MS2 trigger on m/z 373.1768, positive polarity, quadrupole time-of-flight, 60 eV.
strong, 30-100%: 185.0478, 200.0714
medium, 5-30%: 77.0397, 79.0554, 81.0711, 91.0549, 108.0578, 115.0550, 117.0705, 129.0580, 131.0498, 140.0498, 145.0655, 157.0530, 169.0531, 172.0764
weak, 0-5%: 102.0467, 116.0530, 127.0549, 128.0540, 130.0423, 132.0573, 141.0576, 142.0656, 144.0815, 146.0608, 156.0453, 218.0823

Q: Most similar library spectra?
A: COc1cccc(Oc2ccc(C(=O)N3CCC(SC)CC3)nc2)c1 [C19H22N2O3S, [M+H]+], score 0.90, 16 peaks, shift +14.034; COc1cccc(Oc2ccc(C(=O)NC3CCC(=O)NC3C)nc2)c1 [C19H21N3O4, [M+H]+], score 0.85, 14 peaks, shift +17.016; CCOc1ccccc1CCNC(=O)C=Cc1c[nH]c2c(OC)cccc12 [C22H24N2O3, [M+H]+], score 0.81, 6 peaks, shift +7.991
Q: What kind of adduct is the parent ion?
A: [M+H]+
Q: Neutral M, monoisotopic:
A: 372.1685
Q: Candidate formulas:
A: C20H24N2O5 (+2.7 ppm), C13H24F4N6S (-6.5 ppm), C13H21FN8O4 (+6.8 ppm), C23H26F2S (-7.5 ppm), C19H27F2O3P (+7.9 ppm); 78 CHNOPSFCl formulas within 10 ppm
Q: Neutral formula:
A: C20H24N2O5
Q: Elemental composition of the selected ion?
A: C20H25N2O5+
Q: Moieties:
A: amide; alcohol; methoxy; benzene ring; pyridine
Q: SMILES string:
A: c1ccc(OC)cc1Oc1ccc(C(=O)NC2(CCO)CCOCC2)nc1
